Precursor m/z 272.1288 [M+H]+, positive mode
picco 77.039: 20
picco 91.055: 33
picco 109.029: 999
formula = C16H17NO3
fragments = 109.029 C6H5O2+; 91.055 C7H7+
diagnostic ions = 91.055 = benzyl/tropylium, 77.039 = phenyl
rdbe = 9
smiles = N(C(=O)c1ccc(C)o1)c1cccc2c1OC(C)(C)C2
name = N-(2,2-dimethyl-2,3-dihydro-1-benzofuran-7-yl)-5-methylfuran-2-carboxamide
instrument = Bruker timsTOF Pro 2
collision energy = 60 eV
ccs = 162.5
